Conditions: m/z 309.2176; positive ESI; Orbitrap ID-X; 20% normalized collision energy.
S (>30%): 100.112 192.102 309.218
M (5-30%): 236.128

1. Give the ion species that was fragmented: [M+H]+
2. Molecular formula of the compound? C17H28N2O3
3. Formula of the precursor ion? C17H29N2O3+
4. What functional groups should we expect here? ester; tertiary amine; aniline nitrogen; benzene ring
5. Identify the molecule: Oxybuprocaine
6. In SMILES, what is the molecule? CCCCOc1cc(C(=O)OCCN(CC)CC)ccc1N
